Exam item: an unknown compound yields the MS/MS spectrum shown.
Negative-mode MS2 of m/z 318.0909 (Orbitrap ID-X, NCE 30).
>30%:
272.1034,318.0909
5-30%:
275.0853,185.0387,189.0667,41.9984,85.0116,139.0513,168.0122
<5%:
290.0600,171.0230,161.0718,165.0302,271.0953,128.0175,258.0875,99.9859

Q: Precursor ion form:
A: [M-H]-
Q: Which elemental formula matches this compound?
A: C15H17N3O3S
Q: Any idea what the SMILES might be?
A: O=C(CN1C(=O)NC2(CCSC2)C1=O)NCc1ccccc1
